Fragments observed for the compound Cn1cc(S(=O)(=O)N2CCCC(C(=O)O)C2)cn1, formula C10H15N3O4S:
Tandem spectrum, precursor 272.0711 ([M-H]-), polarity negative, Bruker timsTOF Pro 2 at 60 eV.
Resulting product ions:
63.963 96
64.972 82
65.014 105
77.966 563
78.973 43
81.046 999
91.982 39
117.984 55
145.008 180
Collision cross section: 154.7
